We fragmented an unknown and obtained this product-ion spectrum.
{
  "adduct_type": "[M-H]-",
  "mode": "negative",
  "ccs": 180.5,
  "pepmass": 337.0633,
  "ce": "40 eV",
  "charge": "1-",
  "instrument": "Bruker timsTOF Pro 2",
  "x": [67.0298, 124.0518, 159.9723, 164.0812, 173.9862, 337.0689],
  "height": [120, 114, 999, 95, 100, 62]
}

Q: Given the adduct [M-H]-, what is the neutral mass? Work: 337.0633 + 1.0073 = 338.0706 Da.
How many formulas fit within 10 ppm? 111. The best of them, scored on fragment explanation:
C12H19ClN2O5S +0.8 ppm, 100%
C11H19N2O6PS +1.3 ppm, 100%
C15H16Cl2N4O +1.4 ppm, 100%
C13H14F4N2O2S -1.9 ppm, 100%
Tie-break: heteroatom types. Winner C15H16Cl2N4O (+1.4 ppm, RDBE 9); runner-up C12H19ClN2O5S needs more element kinds.
Working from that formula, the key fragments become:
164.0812 C8H10N3O-, loss of C7H5Cl2N
159.9723 C6H4Cl2N-, loss of C9H11N3O
124.0518 C5H6N3O-, loss of C10H9Cl2N
67.0298 C3H3N2-, loss of C12H12Cl2N2O
Likely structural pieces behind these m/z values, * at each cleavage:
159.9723 *N(*)c1ccc(Cl)cc1Cl
124.0518 *NC(=O)Cn1cccn1
67.0298 *n1cccn1
In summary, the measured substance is n1cccn1CC(=O)NC1CCN(c2ccc(Cl)cc2Cl)C1, of composition C15H16Cl2N4O.
